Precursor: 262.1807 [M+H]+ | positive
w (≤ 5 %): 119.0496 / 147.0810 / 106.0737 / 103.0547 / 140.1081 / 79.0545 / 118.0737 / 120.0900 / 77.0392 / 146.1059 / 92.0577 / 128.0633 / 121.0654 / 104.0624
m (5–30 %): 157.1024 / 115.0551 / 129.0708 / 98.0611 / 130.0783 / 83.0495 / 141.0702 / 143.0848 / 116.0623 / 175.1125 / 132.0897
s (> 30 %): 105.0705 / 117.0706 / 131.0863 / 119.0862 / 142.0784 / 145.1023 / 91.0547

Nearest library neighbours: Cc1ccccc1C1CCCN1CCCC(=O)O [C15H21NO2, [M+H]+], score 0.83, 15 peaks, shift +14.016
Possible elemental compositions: C16H23NO2 (+2.1 ppm), C13H24FNO3 (-2.3 ppm), C9H20FN7O (+8.0 ppm); 5 CHNOPSFCl formulas within 10 ppm
Molecular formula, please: C16H23NO2
Groups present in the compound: amide; benzene ring
Report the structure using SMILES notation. Cc1ccccc1C1(C(=O)NC(C)C)CCOCC1
Which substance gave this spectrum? 4-(2-methylphenyl)-N-(propan-2-yl)oxane-4-carboxamide
MS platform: Bruker timsTOF Pro 2
Which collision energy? 40 eV
CCS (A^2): 155.1
